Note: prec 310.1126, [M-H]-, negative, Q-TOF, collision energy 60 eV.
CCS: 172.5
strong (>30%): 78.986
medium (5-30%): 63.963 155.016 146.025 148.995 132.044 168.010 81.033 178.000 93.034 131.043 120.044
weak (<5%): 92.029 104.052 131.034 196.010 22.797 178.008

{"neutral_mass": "311.1191", "candidate_formulas": "C8H21N7O2S2 (+0.2 ppm), C13H15F2N5O2 (+1.6 ppm), C15H21NO4S (+2.4 ppm), C13H18FN5OS (-5.6 ppm), C15H22ClN3S (-7.8 ppm); 34 CHNOPSFCl formulas within 10 ppm", "formula": "C15H21NO4S", "fragments": "178.000 C8H4NO2S-; 148.995 C7H3NOS-; 93.034 C6H5O-; 78.986 CH3O2S-; 63.963 O2S-", "smiles": "CC1(C(=O)NCc2cccc(S(C)(=O)=O)c2)CCOCC1"}
